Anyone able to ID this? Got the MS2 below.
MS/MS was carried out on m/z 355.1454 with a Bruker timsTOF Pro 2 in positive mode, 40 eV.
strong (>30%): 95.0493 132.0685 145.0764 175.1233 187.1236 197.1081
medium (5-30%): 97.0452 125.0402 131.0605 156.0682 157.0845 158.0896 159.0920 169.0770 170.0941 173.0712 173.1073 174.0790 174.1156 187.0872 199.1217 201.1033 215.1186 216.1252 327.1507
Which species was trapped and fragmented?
[M+H]+
Based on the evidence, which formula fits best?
C20H19FN2O3
What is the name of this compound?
1'-[2-(2-fluorophenoxy)acetyl]-3',4'-dihydro-1'H-spiro[cyclopentane-1,2'-quinoxalin]-3'-one
Enter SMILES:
c1cccc2c1N(C(=O)COc1ccccc1F)C1(CCCC1)C(=O)N2
